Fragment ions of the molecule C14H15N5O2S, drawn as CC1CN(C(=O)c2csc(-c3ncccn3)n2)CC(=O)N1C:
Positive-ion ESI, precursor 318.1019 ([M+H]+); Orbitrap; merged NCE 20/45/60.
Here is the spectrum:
{208.018, 100}(C8H6N3O2S+) {318.102, 85}(C14H16N5O2S+) {190.018, 33} {162.012, 20}(C7H4N3S+) {97.040, 12}(C4H5N2O+) {247.065, 12}(C11H11N4OS+) {180.023, 9}(C7H6N3OS+) {56.979, 9} {274.112, 8}(C13H16N5S+) {203.039, 5}(C9H7N4S+) {258.081, 4}(C12H12N5S+)
